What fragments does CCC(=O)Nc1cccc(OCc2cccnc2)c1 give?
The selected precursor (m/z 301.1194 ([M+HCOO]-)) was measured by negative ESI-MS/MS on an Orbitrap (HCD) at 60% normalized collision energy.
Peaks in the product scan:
44.9977	100
134.0242	52
